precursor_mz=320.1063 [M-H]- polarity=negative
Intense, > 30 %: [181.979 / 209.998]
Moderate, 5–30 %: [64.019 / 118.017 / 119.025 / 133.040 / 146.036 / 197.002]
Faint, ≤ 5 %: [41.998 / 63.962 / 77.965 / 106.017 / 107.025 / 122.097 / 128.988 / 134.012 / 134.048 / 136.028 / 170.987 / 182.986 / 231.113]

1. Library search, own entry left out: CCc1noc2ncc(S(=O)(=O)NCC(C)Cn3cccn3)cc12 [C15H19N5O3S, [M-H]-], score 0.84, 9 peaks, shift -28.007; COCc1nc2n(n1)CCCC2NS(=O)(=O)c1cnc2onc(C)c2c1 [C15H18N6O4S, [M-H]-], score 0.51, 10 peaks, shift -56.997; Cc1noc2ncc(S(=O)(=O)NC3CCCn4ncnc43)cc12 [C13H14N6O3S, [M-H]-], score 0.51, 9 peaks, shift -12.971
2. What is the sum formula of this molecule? C15H19N3O3S
3. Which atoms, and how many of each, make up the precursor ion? C15H18N3O3S-
4. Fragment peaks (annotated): 209.998 C7H4N3O3S-, 181.979 C6H2N2O3S-, 118.017 C6H2N2O-
5. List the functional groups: sulfonamide; pyridine
6. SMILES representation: Cc1noc2ncc(S(=O)(=O)NCCC3=CCCCC3)cc12
7. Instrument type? Orbitrap ID-X
8. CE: 45% (normalized)
